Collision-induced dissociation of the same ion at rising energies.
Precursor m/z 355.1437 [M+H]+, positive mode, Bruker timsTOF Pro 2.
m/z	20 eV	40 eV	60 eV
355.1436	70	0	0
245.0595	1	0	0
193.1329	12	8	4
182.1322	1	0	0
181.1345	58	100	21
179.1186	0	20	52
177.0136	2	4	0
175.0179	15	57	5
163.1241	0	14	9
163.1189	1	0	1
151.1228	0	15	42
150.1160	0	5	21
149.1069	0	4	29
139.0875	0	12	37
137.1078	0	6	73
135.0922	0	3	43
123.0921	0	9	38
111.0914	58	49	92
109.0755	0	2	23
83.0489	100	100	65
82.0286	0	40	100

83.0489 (C5H7O+) rules the low-energy spectrum, and 82.0286 (C4H4NO+) rules the high-energy one.
Fragments	193.1329 C11H17N2O+, 181.1345 C10H17N2O+, 179.1186 C10H15N2O+, 163.1241 C10H15N2+, 151.1228 C9H15N2+, 150.1160 C9H14N2+, 149.1069 C9H13N2+, 139.0875 C7H11N2O+
Formula	C15H22N4O4S
Smiles	Cc1nn(C)c(C)c1C1OCCC1CNS(=O)(=O)Cc1ccon1
Name	1-(1,2-oxazol-3-yl)-N-{[(2S,3R)-2-(1,3,5-trimethyl-1H-pyrazol-4-yl)oxolan-3-yl]methyl}methanesulfonamide
